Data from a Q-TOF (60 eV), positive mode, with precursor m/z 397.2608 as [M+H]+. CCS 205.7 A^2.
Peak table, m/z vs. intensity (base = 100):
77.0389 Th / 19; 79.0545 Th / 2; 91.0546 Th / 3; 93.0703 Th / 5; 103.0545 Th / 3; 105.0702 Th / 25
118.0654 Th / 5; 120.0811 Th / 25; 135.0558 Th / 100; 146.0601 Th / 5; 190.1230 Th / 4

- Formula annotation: C23H32N4O2
- Enter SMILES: CC(C)(C)n1nc(C(=O)NCc2ccccc2CN2CCC(O)C2)cc1C1CC1
